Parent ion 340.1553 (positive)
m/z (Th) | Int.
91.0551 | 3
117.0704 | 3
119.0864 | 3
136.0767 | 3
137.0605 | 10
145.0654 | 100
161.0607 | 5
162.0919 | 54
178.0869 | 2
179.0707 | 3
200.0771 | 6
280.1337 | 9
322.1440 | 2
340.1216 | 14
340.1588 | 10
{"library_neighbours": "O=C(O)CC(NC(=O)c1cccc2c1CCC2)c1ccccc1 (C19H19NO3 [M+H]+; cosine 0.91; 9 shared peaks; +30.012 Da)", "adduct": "[M+H]+", "formula": "C20H21NO4", "fragments": "280.1337 C18H18NO2+; 179.0707 C10H11O3+; 162.0919 C10H12NO+; 161.0607 C10H9O2+; 145.0654 C10H9O+; 137.0605 C8H9O2+; 91.0551 C7H7+", "smiles": "COc1cccc(C(CC(=O)O)NC(=O)c2cccc3c2CCC3)c1", "instrument": "Bruker timsTOF Pro 2", "collision_energy": "20 eV", "ccs": "265.9"}
